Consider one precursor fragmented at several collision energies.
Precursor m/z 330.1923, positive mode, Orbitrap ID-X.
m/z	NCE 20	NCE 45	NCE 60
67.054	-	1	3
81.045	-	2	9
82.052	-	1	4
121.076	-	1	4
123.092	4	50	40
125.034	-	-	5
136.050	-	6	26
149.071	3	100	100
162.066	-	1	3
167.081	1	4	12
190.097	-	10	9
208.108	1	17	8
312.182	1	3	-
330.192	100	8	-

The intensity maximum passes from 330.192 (C17H24N5O2+) at low energy to 149.071 (C8H9N2O+) at high energy.
- How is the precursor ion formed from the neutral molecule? [M+H]+
- Assign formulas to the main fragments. 208.108 C10H14N3O2+; 190.097 C10H12N3O+; 149.071 C8H9N2O+; 136.050 C6H6N3O+; 123.092 C7H11N2+
- Formula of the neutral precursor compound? C17H23N5O2
- SMILES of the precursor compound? C1CCc2ncc(C(=O)Nc3cc(C4CCCOC4)nn3C)n2C1
- Any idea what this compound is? N-[1-methyl-3-(oxan-3-yl)-1H-pyrazol-5-yl]-5H,6H,7H,8H-imidazo[1,2-a]pyridine-3-carboxamide
